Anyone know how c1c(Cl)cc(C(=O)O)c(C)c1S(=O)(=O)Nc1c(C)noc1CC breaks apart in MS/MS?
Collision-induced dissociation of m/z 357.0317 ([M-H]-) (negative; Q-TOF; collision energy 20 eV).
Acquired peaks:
84.0457|5 <C4H6NO-> / 125.0720|12 <C6H9N2O-> / 169.0062|4 <C8H6ClO2-> / 188.9783|20 <C7H6ClO2S-> / 189.0344|100 / 232.9681|24 <C8H6ClO4S-> / 313.0413|8 <C13H14ClN2O3S-> / 357.0303|13 <C14H14ClN2O5S->
CCS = 174.2
